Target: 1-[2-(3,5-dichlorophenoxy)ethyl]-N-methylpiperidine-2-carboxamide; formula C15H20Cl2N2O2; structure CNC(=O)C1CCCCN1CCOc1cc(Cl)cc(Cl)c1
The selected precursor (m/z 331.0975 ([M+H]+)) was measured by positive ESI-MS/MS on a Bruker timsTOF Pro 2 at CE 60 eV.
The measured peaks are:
- Intense (above 30% of base peak): 83.073 [C5H9N+]
- Moderate (5-30%): 69.057 [C4H7N+] 82.065 [C5H8N+] 96.081 [C6H10N+] 110.096 [C7H12N+] 111.104 [C7H13N+] 125.015 [C7H6Cl+] 154.019
- Faint (below 5%): 68.050 [C4H6N+] 89.039 91.054 [C7H7+]
